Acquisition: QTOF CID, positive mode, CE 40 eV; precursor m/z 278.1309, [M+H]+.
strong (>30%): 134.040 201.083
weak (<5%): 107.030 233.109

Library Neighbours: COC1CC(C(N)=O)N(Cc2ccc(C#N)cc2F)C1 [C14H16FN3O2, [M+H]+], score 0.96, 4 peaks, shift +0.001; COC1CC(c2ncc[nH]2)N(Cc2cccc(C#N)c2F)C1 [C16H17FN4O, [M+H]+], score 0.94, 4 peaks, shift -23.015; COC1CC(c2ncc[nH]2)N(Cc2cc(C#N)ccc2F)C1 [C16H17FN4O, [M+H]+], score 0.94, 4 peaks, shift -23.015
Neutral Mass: 277.1227
Formula: C14H16FN3O2
Fragments: 233.109 C13H14FN2O+; 201.083 C12H10FN2+; 134.040 C8H5FN+; 107.030 C7H4F+
Neutral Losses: CH3NO (formamide (or NH3 + CO)) to 233.109
Groups: amide, methoxy, tertiary amine, nitrile, benzene ring, pyrrolidine, aryl fluoride
Smiles: COC1CC(C(N)=O)N(Cc2cc(C#N)ccc2F)C1
Name: (2S,4S)-1-[(5-cyano-2-fluorophenyl)methyl]-4-methoxypyrrolidine-2-carboxamide
